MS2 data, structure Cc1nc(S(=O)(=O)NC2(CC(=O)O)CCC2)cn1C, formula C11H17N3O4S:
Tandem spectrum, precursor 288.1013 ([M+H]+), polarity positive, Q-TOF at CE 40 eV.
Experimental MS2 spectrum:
above 30% of base peak: [159.0231 [C5H7N2O2S+]]
5-30%: [177.0364, 176.0496 [C5H10N3O2S+], 95.0607 [C5H7N2+]]
below 5%: [228.0808 [C9H14N3O2S+], 115.0328 [C4H7N2S+], 111.0556, 95.0495 [C6H7O+], 71.0496 [C4H7O+]]
